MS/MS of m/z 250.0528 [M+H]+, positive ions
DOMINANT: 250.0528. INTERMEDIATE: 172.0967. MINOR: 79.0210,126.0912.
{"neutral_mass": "249.0460", "candidate_formulas": "C10H13F2NS2 (-0.9 ppm), C12H11NO3S (-1.8 ppm), C9H9F2NO5 (+2.6 ppm), C7H11F4NO2S (+3.5 ppm), C5H14ClFN3O3P (+4.0 ppm); 11 CHNOPSFCl formulas within 5 ppm", "formula": "C12H11NO3S", "smiles": "COc1ccc(-c2nc(C)c(C(=O)O)s2)cc1", "instrument": "Orbitrap ID-X", "collision_energy": "NCE 20%"}
